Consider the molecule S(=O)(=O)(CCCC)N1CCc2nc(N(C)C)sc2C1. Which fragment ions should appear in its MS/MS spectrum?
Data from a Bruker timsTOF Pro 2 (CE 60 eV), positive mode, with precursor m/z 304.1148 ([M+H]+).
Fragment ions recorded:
<peaks>
155.0644  1.00 C7H11N2S+
140.0409  0.16 C6H8N2S+
114.0380  0.04 C5H8NS+
112.0220  0.03 C5H6NS+
99.0141  0.04 C4H5NS+
97.0767  0.03
88.0226  0.09 C3H6NS+
85.0114  0.04
</peaks>
CCS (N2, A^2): 171.9
